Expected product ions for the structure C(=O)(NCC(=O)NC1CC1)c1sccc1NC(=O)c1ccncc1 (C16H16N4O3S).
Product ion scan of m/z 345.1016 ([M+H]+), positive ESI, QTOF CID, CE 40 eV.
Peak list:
strong (>30%): 231.023
medium (5-30%): 106.029 203.028
weak (<5%): 78.034 187.033
Collision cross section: 192.3
